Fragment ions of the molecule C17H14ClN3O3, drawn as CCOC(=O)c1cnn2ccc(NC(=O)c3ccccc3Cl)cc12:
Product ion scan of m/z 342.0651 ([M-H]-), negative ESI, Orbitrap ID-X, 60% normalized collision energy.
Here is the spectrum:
Big peaks (over 30%):
113.014 [C7HN2-], 156.019 [C8H2N3O-], 157.027 [C8H3N3O-], 158.035 [C8H4N3O-], 184.014 [C9H2N3O2-], 230.056 [C11H8N3O3-]
Mid-size peaks (5 to 30%):
41.998 [CNO-], 89.014, 101.014, 128.025 [C7H2N3-], 132.056 [C7H6N3-], 202.025 [C9H4N3O3-]
